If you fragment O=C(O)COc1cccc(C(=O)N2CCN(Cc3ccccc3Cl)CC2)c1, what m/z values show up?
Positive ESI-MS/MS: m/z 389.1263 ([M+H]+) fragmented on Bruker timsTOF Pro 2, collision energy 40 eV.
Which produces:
Small peaks, up to 5% | 93.034 [C6H5O+], 109.029, 248.092 [C13H14NO4+]
Mid-size peaks, 5 to 30% | 151.040 [C8H7O3+]
Big peaks, over 30% | 125.016 [C7H6Cl+], 179.035 [C9H7O4+]
Collision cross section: 192.4
